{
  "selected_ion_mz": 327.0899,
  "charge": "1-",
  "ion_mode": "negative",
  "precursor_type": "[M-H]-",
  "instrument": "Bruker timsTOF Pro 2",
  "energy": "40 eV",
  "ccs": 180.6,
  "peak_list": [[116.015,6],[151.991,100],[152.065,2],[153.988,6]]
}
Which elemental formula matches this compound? C18H17ClN2O2
Deduced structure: Cc1cc(C)c(NC(=O)COc2ccc(C#N)cc2Cl)c(C)c1
Name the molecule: 2-(2-chloro-4-cyanophenoxy)-N-(2,4,6-trimethylphenyl)acetamide
